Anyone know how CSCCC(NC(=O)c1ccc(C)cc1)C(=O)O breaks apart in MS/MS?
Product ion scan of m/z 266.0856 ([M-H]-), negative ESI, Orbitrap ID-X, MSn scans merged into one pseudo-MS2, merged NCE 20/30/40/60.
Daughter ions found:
major, > 30 %: m/z 46.9955 [CH3S-],174.0914 [C11H12NO-],218.0807 [C12H12NO3-],266.0837 [C13H16NO3S-]
moderate, 5–30 %: m/z 91.0549 [C7H7-],133.0653 [C9H9O-],147.0808 [C10H11O-],160.0759 [C10H10NO-],222.0943 [C12H16NOS-]
minor, ≤ 5 %: m/z 54.0346 [C3H4N-],82.0294 [C4H4NO-]
